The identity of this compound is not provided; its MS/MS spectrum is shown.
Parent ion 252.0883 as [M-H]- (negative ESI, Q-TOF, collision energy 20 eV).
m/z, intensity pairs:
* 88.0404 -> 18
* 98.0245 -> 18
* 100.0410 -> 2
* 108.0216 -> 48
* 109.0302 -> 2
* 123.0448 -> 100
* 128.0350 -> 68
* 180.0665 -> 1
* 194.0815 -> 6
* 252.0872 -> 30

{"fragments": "128.0350 C5H6NO3-; 123.0448 C7H7O2-; 108.0216 C6H4O2-; 98.0245 C4H4NO2-; 88.0404 C3H6NO2-", "formula": "C12H15NO5", "smiles": "COc1ccccc1OCC(=O)NC(C)C(=O)O", "name": "2-[2-(2-methoxyphenoxy)acetamido]propanoic acid"}
